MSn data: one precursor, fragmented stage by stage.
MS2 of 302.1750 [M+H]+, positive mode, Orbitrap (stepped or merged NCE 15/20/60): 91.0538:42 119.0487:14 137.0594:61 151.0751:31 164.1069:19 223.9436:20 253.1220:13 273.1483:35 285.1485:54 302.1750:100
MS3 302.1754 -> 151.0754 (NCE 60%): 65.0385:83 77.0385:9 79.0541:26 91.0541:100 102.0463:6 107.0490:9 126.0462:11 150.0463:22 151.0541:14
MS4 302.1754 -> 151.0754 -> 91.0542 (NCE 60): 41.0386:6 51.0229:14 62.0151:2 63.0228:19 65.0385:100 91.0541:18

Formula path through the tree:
C18H24NO3+ -(C9H13NO)-> C9H11O2+ -(C2H4O2)-> C7H7+
Q: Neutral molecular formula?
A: C18H23NO3
Q: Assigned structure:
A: COC1=CCC2=C(CCNC2Cc2ccc(O)c(OC)c2)C1
